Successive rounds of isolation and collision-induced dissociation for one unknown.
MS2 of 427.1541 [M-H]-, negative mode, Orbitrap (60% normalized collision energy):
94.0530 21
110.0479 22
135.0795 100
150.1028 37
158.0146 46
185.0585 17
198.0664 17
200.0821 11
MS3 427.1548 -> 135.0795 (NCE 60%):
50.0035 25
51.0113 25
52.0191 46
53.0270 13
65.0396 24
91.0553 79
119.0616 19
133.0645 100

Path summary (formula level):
C20H23N6O3S- -(C13H14N3O3S)-> C7H9N3-
Question: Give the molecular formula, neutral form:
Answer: C20H24N6O3S
Question: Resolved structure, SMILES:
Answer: COc1ccccc1-c1ccc(N2CC(N(C)S(=O)(=O)c3c(C)n[nH]c3C)C2)nn1
